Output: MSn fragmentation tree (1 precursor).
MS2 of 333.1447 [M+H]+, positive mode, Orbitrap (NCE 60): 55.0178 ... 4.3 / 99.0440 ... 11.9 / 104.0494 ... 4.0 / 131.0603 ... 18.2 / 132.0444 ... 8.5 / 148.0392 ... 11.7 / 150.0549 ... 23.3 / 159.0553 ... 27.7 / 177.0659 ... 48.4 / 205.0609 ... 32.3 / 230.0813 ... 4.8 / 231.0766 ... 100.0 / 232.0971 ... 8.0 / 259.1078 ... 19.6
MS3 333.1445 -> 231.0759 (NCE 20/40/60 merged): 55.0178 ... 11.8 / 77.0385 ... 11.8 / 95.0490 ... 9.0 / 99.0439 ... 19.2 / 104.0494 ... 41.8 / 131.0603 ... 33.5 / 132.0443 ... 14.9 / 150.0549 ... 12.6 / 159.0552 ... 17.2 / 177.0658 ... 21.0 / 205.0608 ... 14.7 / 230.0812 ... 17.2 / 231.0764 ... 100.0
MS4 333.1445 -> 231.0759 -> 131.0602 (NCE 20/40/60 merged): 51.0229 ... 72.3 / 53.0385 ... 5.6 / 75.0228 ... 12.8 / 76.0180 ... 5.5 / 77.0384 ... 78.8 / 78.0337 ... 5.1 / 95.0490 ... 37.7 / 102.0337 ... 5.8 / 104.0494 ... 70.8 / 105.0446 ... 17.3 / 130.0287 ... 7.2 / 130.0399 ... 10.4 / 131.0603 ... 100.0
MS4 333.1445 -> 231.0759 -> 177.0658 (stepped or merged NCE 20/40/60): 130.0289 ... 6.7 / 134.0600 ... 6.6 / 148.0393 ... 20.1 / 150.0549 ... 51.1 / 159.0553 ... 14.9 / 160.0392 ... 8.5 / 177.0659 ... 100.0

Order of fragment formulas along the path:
C17H21N2O5+ -(C5H10O2)-> C12H11N2O3+ -(C4H4O3)-> C8H7N2+
C17H21N2O5+ -(C5H10O2)-> C12H11N2O3+ -(C3H2O)-> C9H9N2O2+
{"formula": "C17H20N2O5", "smiles": "CCOC(=O)C(CC)c1cc2n(c(=O)c1C#N)CCC21OCCO1"}
